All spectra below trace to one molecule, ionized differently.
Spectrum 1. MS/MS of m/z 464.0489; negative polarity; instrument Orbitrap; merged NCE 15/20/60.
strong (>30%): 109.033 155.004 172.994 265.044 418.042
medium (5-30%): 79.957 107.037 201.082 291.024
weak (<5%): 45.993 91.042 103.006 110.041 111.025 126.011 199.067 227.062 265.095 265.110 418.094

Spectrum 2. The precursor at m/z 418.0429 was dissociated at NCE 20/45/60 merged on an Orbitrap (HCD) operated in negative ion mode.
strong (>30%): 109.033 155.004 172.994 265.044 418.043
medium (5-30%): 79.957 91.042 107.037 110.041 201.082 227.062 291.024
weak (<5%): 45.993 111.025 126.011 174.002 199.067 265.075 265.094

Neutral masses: 419.0507 from 464.0489 as [M+HCOO]-; 419.0502 from 418.0429 as [M-H]-.
1. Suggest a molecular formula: C19H15ClFN3O3S
2. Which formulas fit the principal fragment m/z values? from the [M+HCOO]- precursor, 418.042 C19H14ClFN3O3S-; 110.041 C6H5FN-; 91.042 C6H5N-; 79.957 O3S-
3. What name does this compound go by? 4-{[(4-chloroanilino)carbonyl]amino}-N-(4-fluorophenyl)benzenesulfonamide
4. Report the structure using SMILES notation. O=C(Nc1ccc(Cl)cc1)Nc1ccc(S(=O)(=O)Nc2ccc(F)cc2)cc1
